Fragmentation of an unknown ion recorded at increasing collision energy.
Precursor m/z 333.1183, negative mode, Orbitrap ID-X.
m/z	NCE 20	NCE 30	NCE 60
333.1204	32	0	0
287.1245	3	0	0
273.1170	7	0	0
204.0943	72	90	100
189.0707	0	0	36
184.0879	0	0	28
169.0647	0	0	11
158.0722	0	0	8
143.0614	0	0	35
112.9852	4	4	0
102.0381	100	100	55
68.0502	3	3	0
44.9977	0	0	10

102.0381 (C4H8NS-) is most intense at low collision energy but is overtaken by 204.0943 (C11H11FN3-) at high collision energy.
Which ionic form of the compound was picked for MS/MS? [M-H]-. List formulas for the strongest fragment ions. 204.0943 C11H11FN3-; 184.0879 C11H10N3-; 169.0647 C10H7N3-; 102.0381 C4H8NS-. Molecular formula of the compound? C16H19FN4OS. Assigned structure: Cc1cc(C)n(-c2ccc(NC(=O)N3CCSCC3)cc2F)n1.
